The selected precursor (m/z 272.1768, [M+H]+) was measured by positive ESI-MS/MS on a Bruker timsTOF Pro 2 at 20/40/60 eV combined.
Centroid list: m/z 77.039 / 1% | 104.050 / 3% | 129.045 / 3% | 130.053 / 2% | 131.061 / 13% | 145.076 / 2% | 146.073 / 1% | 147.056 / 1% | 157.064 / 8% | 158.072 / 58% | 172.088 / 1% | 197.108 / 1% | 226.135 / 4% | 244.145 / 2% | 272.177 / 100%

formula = C16H21N3O
name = 4-(4-ethoxy-4-methylpiperidin-1-yl)quinazoline
smiles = CCOC1(C)CCN(c2ncnc3ccccc23)CC1
